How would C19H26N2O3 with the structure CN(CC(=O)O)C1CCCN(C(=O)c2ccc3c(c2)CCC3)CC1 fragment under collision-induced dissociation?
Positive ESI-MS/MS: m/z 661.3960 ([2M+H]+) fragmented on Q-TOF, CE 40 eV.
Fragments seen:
LARGE, 30-100%: 331.2008 [C19H27N2O3+], 242.1533 [C16H20NO+]. MEDIUM, 5-30%: 67.9883 [C3O2+], 160.0908, 199.1594.
Collision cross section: 244.6
